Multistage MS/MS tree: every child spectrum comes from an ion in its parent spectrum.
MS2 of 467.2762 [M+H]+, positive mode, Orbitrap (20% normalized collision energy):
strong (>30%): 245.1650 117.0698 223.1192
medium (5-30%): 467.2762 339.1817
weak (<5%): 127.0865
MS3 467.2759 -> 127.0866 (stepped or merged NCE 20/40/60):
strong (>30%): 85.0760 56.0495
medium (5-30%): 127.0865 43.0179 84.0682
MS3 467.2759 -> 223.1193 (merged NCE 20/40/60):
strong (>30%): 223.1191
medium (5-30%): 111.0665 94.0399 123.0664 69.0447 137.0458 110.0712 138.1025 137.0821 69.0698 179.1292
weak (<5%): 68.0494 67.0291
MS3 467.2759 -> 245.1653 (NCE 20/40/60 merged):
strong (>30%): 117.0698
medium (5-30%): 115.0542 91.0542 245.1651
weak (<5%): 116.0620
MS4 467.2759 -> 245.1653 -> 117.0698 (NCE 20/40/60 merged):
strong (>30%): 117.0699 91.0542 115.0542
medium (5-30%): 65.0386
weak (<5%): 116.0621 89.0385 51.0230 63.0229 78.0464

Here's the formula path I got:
C25H35N6O3+ -(C19H24N4O2)-> C6H11N2O+
C25H35N6O3+ -(C15H20N2O)-> C10H15N4O2+
C25H35N6O3+ -(C10H14N4O2)-> C15H21N2O+ -(C6H12N2O)-> C9H9+
Q: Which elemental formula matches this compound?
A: C25H34N6O3
Q: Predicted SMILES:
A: CC(=O)N1CCN(Cc2ccc(C(C)Nc3nccc(N4C(=O)OCC4C(C)C)n3)cc2)CC1
Q: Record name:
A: Mutant IDH1 inhibitor
